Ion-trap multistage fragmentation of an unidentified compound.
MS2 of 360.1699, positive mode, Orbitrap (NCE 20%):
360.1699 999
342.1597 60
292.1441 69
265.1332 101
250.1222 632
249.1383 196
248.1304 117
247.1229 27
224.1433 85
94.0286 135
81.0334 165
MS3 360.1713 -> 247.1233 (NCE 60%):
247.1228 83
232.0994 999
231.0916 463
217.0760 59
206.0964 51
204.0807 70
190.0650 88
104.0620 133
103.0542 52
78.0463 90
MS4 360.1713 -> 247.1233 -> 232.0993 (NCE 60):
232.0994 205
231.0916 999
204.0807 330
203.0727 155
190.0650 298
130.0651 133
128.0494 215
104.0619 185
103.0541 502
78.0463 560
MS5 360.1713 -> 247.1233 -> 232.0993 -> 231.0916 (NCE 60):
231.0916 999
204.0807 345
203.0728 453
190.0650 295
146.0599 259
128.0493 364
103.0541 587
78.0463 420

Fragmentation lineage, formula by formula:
C22H22N3O2+ -(C5H7NO2)-> C17H15N2+ -(CH3)-> C16H12N2+ -(H)-> C16H11N2+
Ion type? [M+H]+. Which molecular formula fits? C22H21N3O2. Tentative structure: Cc1cc2c(cc1C)CN(c1cccc(C(=O)NN=Cc3ccco3)c1)C2.
